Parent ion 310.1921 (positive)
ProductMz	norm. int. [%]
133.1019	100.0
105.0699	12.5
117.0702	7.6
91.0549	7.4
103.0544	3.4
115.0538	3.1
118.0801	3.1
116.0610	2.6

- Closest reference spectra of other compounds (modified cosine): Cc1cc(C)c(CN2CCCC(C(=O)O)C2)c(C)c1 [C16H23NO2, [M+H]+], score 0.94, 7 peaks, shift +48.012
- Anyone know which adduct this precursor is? [M+H]+
- What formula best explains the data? C19H23N3O
- Key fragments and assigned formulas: 133.1019 C10H13+, 117.0702 C9H9+, 105.0699 C8H9+
- Class-specific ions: 91.0549 = benzyl/tropylium
- Functional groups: nitrile; benzene ring
- Putative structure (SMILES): CCc1nn(Cc2c(C)cc(C)cc2C)c(=O)c(C#N)c1CC
- Instrument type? Bruker timsTOF Pro 2
- CE: 20/40/60 eV combined
- Collision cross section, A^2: 261.5
